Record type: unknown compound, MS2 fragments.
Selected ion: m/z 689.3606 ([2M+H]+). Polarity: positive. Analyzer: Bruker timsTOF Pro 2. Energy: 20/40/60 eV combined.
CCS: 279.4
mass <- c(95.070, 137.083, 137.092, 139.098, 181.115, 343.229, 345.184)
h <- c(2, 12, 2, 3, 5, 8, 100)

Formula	C17H21FN6O
Smiles	Cc1nnc2n1CC(C(=O)N1CCN(c3ccccc3F)CC1)NC2
